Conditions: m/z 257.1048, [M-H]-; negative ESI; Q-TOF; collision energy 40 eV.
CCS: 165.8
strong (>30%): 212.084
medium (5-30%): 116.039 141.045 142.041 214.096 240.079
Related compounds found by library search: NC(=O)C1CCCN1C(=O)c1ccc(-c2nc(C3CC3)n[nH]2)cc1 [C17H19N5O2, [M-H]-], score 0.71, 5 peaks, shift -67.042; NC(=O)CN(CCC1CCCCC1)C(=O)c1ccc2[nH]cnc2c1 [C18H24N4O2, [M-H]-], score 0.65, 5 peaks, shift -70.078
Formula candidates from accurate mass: C13H14N4O2 (+1.6 ppm), C7H20Cl2N6 (-2.2 ppm), C10H18ClF3N2 (+3.9 ppm), C8H15ClN8 (+4.9 ppm); 17 CHNOPSFCl formulas within 10 ppm
Give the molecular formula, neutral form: C13H14N4O2
Predicted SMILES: NC(=O)C1CCCN1C(=O)c1ccc2[nH]cnc2c1
Which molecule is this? (2S)-1-(1H-1,3-benzodiazole-5-carbonyl)pyrrolidine-2-carboxamide
